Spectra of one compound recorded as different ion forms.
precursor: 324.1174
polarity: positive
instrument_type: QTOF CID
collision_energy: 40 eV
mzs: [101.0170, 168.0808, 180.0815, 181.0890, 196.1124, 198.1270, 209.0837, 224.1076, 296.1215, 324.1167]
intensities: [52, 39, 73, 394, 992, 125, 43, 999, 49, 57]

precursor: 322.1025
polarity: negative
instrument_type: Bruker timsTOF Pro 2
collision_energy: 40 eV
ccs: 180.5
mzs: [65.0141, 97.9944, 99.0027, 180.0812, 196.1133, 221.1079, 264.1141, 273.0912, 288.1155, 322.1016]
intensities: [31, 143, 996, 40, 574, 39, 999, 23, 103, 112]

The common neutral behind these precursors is 323.1101 from 324.1174 as [M+H]+; 323.1098 from 322.1025 as [M-H]-.
Assigned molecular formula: C18H17N3OS. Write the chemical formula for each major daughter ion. from the [M-H]- precursor, 221.1079 C15H13N2-; 196.1133 C14H14N-; 180.0812 C13H10N-; 99.0027 C3H3N2S-; 97.9944 C3H2N2S-. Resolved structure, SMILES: CC1CCc2nc3ccccc3c(C(=O)Nc3nccs3)c2C1.
